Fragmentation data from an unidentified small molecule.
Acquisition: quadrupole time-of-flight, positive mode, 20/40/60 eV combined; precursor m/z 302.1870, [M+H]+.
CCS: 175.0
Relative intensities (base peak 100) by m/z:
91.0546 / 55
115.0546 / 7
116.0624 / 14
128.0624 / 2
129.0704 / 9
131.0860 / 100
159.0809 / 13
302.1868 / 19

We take [M+H]+, so the intact neutral weighs 302.1870 - 1.0073 = 301.1797 Da.
Even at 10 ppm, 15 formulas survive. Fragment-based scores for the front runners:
C17H23N3O2 +2.3 ppm, 100%
C10H20FN9O +7.4 ppm, 92%
C12H21F2N7 -9.7 ppm, 86%
The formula C17H23N3O2 best accounts for the observed fragments, at +2.3 ppm and RDBE 8.
Here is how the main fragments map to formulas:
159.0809 C11H11O+, loss of C6H13N3O
131.0860 C10H11+, loss of C7H13N3O2
129.0704 C10H9+, loss of C7H15N3O2
116.0624 C9H8+, loss of C8H16N3O2
91.0546 C7H7+, loss of C10H17N3O2
Top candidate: 2-{4-[1-(2-methylphenyl)cyclopropanecarbonyl]piperazin-1-yl}acetamide, C17H23N3O2, SMILES Cc1ccccc1C1(C(=O)N2CCN(CC(N)=O)CC2)CC1
